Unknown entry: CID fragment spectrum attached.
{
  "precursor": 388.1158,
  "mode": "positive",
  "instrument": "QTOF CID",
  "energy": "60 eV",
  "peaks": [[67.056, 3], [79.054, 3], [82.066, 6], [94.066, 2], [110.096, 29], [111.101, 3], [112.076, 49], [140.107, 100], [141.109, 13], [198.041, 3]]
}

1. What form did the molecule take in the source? [M+H]+
2. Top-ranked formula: C16H17ClF3N5O
3. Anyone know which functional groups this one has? tertiary amine, benzene ring, morpholine, trifluoromethyl, aryl chloride
4. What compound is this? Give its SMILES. FC(F)(F)c1cc(Cl)ccc1-n1nnnc1CN1CCOC2(CCC2)C1
